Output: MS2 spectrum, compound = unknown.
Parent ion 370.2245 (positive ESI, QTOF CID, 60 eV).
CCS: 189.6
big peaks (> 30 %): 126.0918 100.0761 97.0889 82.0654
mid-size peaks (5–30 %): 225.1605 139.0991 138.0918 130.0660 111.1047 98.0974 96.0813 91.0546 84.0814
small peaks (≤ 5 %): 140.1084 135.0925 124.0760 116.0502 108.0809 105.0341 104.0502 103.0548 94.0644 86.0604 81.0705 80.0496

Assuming [M+H]+, subtracting the adduct gives 370.2245 - 1.0073 = 369.2172 Da for the neutral.
Note: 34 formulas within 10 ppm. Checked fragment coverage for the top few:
C17H28FN5O3 -1.1 ppm, 93%
C20H27N5O2 +2.0 ppm, 93%
C18H32N3O3P -2.5 ppm, 93%
C17H31N5O2S -7.1 ppm, 93%
Tied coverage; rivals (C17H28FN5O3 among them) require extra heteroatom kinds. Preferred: C20H27N5O2, +2.0 ppm, RDBE 10.
Candidate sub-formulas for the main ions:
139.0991 C6H11N4+, loss of C14H17NO2
138.0918 C8H12NO+, loss of C12H16N4O
126.0918 C7H12NO+, loss of C13H16N4O
100.0761 C5H10NO+, loss of C15H18N4O; methylene-morpholinium
98.0974 C6H12N+, loss of C14H16N4O2
97.0889 C6H11N+, loss of C14H17N4O2
96.0813 C6H10N+, loss of C14H18N4O2
84.0814 C5H10N+, loss of C15H18N4O2; tetrahydropyridinium (piperidine type)
82.0654 C5H8N+, loss of C15H20N4O2
Portions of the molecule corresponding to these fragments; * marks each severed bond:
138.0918 *CC(=O)N1CCCCC1C*
100.0761 *CN1CCOCC1
98.0974 *CC1CCCCN1*
97.0889 *CC1CCCCN1*
Identified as O=C(Cn1cc(-c2ccccc2)nn1)N1CCCCC1CN1CCOCC1 (molecular formula C20H27N5O2).
